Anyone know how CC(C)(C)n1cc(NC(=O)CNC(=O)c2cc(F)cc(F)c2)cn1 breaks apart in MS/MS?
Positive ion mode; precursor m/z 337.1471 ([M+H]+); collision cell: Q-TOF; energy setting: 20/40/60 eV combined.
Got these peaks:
84.056 ... 0.84 = C3H6N3+
113.020 ... 0.25 = C6H3F2+
140.119 ... 0.02 = C7H14N3+
141.015 ... 1.00 = C7H3F2O+
170.042 ... 0.12 = C8H6F2NO+
198.037 ... 0.14 = C9H6F2NO2+
281.085 ... 0.28 = C12H11F2N4O2+
337.147 ... 0.05 = C16H19F2N4O2+
Ion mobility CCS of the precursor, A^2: 187.1
